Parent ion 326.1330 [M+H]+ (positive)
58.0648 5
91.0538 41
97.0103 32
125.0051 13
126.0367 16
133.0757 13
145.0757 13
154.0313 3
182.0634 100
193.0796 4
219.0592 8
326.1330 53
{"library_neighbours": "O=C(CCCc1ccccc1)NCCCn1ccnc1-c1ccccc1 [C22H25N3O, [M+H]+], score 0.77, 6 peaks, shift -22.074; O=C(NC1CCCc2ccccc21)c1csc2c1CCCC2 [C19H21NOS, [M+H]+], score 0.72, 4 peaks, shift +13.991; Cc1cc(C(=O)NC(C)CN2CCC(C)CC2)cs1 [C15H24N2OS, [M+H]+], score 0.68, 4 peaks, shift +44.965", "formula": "C18H19N3OS", "groups": "amide; benzene ring; thiophene; imidazole", "smiles": "O=C(Cc1cccs1)NCCCn1ccnc1-c1ccccc1", "instrument": "Orbitrap ID-X", "collision_energy": "stepped or merged NCE 20/30/60"}
